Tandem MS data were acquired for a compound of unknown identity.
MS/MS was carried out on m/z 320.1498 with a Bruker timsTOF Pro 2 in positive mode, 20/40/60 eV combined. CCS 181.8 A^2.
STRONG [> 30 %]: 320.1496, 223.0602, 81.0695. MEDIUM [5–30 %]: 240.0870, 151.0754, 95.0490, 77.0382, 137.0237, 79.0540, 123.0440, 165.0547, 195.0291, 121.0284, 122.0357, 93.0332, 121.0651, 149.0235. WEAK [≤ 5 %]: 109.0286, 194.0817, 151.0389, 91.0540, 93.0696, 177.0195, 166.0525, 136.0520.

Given [M+H]+, one obtains M = 320.1498 - 1.0073 = 319.1425 Da.
At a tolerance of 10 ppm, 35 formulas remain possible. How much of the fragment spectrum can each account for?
C10H21N7O3S -0.4 ppm, 96%
C17H21NO5 +1.7 ppm, 97%
C15H23F2NO2S +2.4 ppm, 97%
C12H22ClN5O3 +4.4 ppm, 83%
C11H22N5O4P +5.0 ppm, 94%
Fragment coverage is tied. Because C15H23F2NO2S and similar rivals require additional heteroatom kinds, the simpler C17H21NO5 is chosen (+1.7 ppm; RDBE 8).
Consistent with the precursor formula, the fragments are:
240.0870 C11H14NO5+, loss of C6H8
223.0602 C11H11O5+, loss of C6H11N
151.0754 C9H11O2+, loss of C8H11NO3
137.0237 C7H5O3+, loss of C10H17NO2
95.0490 C6H7O+, loss of C11H15NO4
81.0695 C6H9+, loss of C11H13NO5
77.0382 C6H5+, loss of C11H17NO5; phenyl
Q: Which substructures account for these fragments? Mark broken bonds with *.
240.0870 *NC(=O)c1ccc(OCC(=O)O)c(OCC)c1
223.0602 *C(=O)c1ccc(OCC(=O)O)c(OCC)c1
151.0754 *COc1ccc(*)cc1OCC
81.0695 *C1CC=CCC1
In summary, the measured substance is CCOc1cc(C(=O)NC2CC=CCC2)ccc1OCC(=O)O, of composition C17H21NO5.
